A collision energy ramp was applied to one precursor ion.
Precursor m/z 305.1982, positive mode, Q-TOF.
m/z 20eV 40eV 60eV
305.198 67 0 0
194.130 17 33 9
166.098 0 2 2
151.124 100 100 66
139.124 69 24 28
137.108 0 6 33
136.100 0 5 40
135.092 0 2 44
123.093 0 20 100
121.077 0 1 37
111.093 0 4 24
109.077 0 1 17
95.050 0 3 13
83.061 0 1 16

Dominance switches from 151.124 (C9H15N2+) to 123.093 (C7H11N2+) across the collision energy range.
Precursor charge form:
[M+H]+
What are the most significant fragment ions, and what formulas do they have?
194.130 C10H16N3O+, 151.124 C9H15N2+, 139.124 C8H15N2+, 137.108 C8H13N2+, 136.100 C8H12N2+, 135.092 C8H11N2+, 123.093 C7H11N2+, 121.077 C7H9N2+
Candidate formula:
C16H24N4O2
SMILES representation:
CCc1nn(C)c(CC)c1CNC(=O)NCc1ccoc1C
